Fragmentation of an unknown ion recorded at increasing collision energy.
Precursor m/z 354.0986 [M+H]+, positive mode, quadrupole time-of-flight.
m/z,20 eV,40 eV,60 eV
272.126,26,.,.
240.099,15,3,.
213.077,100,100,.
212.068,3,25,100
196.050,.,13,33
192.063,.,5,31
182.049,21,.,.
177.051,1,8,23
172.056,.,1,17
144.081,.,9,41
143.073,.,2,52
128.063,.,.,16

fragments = 212.068 C11H9F3N+; 196.050 C11H7F3+; 182.049 C5H12NO4S+; 177.051 C11H7F2+; 144.081 C10H10N+; 143.073 C10H9N+
formula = C14H18F3NO4S
smiles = COCCS(=O)(=O)N1CC(O)CC1c1cccc(C(F)(F)F)c1
name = 1-(2-methoxyethanesulfonyl)-5-[3-(trifluoromethyl)phenyl]pyrrolidin-3-ol
